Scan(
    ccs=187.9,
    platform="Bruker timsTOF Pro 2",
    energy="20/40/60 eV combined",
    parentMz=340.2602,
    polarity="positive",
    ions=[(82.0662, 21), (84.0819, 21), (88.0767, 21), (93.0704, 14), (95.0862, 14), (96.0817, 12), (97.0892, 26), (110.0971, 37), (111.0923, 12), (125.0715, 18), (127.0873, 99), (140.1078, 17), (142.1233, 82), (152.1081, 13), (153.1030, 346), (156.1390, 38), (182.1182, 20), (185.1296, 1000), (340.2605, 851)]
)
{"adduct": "[M+H]+", "formula": "C18H33N3O3", "smiles": "COCCN1CCCC1CNC(=O)N1CCC2(CCOCC2)CC1"}
